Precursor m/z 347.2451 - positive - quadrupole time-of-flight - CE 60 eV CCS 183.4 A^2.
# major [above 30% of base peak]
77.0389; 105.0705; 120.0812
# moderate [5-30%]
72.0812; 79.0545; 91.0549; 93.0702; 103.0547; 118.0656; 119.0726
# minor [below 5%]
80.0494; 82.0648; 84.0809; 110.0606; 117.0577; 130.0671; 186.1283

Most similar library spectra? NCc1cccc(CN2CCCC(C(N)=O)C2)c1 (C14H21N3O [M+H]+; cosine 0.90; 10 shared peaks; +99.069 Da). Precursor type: [M+H]+. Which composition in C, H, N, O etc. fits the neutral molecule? C19H30N4O2. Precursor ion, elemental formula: C19H31N4O2+. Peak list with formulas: 120.0812 C8H10N+, 105.0705 C8H9+, 103.0547 C8H7+, 79.0545 C6H7+, 77.0389 C6H5+. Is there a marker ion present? 91.0549 = benzyl/tropylium, 77.0389 = phenyl, 72.0812 = valine immonium. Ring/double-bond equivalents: 7. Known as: 1-[(3-{[(2S)-2-amino-3-methylbutanamido]methyl}phenyl)methyl]piperidine-3-carboxamide. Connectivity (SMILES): CC(C)C(N)C(=O)NCc1cccc(CN2CCCC(C(N)=O)C2)c1.
